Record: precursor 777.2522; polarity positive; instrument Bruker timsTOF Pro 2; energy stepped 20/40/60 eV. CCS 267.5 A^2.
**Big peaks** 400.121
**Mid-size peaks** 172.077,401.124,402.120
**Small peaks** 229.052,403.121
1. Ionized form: [2M+Na]+
2. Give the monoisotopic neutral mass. 377.1310
3. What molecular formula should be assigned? C20H19N5OS
4. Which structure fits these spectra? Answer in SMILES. CCn1c(SCc2nc(-c3ccccc3)oc2C)nnc1-c1ccncc1
